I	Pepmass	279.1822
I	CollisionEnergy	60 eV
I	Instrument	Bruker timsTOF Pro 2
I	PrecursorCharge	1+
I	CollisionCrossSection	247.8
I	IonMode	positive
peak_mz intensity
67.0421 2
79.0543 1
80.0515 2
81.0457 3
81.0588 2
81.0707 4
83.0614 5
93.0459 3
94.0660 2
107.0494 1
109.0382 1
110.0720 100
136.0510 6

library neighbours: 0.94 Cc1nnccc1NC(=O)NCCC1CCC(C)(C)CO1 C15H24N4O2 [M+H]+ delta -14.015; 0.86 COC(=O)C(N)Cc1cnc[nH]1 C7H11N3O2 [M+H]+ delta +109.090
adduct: [M+H]+
formula: C14H22N4O2
fragments: 136.0510 C6H6N3O+, 110.0720 C5H8N3+, 83.0614 C4H7N2+, 81.0707 C6H9+, 81.0457 C4H5N2+
rdbe: 6
smiles: O=C(NCCC1CCCCC1O)Nc1ccnnc1C
